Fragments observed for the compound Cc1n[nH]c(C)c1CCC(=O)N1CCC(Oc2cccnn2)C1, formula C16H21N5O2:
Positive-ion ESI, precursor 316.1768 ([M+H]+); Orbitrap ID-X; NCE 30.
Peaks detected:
BIG PEAKS (over 30%): 70.065,151.087
MID-SIZE PEAKS (5 to 30%): 97.040,109.076,149.071,220.145
SMALL PEAKS (up to 5%): 166.098,316.177
